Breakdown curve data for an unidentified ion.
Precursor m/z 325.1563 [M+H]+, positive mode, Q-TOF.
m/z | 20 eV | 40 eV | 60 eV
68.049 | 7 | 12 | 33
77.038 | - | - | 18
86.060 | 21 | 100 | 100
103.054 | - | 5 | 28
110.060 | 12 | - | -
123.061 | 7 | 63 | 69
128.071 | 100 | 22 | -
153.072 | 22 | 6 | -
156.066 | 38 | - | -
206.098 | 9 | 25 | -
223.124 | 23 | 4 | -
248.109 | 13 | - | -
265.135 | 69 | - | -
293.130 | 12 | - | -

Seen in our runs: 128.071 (C6H10NO2+) tops the low-energy scan, 86.060 (C4H8NO+) tops the high-energy scan.
1. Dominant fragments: 293.130 C15H18FN2O3+, 265.135 C14H18FN2O2+, 248.109 C14H15FNO2+, 223.124 C12H16FN2O+, 206.098 C12H13FNO+, 156.066 C7H10NO3+, 153.072 C9H10FO+, 128.071 C6H10NO2+
2. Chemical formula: C16H21FN2O4
3. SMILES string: COCc1cc(CNC(=O)C2CC(O)CN2C(C)=O)ccc1F
